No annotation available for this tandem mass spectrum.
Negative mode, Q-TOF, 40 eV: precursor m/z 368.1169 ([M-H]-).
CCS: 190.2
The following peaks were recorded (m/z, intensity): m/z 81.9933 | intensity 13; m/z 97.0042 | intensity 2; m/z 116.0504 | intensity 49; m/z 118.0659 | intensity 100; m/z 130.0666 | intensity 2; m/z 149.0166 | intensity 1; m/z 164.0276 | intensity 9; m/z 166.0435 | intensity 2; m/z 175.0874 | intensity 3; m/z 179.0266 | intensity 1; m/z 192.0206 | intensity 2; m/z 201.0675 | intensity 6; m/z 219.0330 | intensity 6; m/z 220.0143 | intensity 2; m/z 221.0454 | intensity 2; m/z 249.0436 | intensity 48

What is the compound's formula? C20H20ClN3O2. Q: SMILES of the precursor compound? O=C(NCC(=O)N1CCc2ccccc21)N1CCc2cc(Cl)ccc2C1.
